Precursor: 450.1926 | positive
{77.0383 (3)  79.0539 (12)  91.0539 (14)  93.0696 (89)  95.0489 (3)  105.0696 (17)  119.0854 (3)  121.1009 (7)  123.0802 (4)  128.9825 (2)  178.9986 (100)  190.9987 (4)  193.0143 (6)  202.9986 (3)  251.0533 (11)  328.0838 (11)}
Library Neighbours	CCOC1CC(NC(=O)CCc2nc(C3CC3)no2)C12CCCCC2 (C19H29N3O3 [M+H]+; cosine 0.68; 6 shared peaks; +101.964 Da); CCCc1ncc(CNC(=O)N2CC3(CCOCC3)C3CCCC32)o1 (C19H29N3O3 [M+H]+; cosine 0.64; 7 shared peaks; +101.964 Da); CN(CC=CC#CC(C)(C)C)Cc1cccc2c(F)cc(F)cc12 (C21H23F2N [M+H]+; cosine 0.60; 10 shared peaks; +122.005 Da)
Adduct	[M+H]+
Candidate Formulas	C27H31NOS2 (+1.4 ppm), C16H25F6N5O3 (-1.9 ppm), C15H33ClFN5O5S (-4.8 ppm); 88 CHNOPSFCl formulas within 5 ppm
Formula	C27H31NOS2
Precursor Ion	C27H32NOS2+
Fragments	178.9986 C9H7S2+, 105.0696 C8H9+, 93.0696 C7H9+, 91.0539 C7H7+, 79.0539 C6H7+
Class	Organoheterocyclic compounds / Bi- and oligothiophenes
Groups	tertiary amine; benzene ring; thiophene; alkyne
Smiles	CCN(CC=CC#CC(C)(C)C)Cc1cccc(OCc2cc(-c3ccsc3)cs2)c1
Instrument	Orbitrap ID-X
Collision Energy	NCE 30
